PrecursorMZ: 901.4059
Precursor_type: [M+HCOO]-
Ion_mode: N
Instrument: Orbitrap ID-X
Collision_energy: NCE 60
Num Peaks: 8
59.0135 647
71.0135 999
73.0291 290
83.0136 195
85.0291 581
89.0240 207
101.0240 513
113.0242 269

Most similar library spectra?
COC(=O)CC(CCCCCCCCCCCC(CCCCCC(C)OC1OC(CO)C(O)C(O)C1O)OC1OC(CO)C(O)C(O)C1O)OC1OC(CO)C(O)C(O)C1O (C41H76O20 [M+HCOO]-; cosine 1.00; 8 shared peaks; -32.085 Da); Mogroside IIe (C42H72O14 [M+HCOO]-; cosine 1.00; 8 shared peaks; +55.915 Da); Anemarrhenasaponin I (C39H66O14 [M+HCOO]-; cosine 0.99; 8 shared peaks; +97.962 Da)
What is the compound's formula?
C42H64O18
RDBE:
11
What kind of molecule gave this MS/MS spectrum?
Organic oxygen compounds > Organooxygen compounds > Carbohydrates and carbohydrate conjugates
What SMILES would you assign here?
C1(O)C(CO)OC(OCC2OC(OC3C(C)OC(OC4CCC5(C)C(CCC6C5CC5C(=C)C(C7=CC(=O)OC7)CCC56O)C4)C(O)C3OC)C(O)C(O)C2O)C(O)C1O
Family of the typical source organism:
Apocynaceae
